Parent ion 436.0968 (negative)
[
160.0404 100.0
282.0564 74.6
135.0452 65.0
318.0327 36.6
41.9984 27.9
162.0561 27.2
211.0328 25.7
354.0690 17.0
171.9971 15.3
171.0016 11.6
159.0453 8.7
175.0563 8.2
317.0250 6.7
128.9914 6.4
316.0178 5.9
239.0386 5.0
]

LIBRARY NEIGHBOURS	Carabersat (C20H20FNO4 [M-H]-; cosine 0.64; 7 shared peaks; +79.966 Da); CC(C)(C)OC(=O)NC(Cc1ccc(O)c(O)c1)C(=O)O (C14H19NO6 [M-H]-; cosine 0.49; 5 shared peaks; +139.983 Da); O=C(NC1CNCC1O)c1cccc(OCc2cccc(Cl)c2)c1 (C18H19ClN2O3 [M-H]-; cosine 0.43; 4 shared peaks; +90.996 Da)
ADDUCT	[M+HCOO]-
NEUTRAL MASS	391.0987
CANDIDATE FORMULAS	C20H19ClFNO4 (-0.2 ppm), C14H27Cl2NO5S (-0.3 ppm), C23H18ClNO3 (+2.8 ppm), C10H19F6N3O4S (-3.7 ppm); 77 CHNOPSFCl formulas within 5 ppm
FORMULA	C20H19ClFNO4
FRAGMENTS	354.0690 C20H14ClFNO2-, 162.0561 C9H8NO2-, 160.0404 C9H6NO2-, 135.0452 C8H7O2-, 41.9984 CNO-
DIAGNOSTIC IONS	41.9984 = cyanate
SMILES	CC(=O)c1ccc2c(c1)C(NC(=O)c1ccc(F)c(Cl)c1)C(O)C(C)(C)O2
NAME	Tonabersat
INSTRUMENT	Orbitrap ID-X
COLLISION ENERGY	60% (normalized)
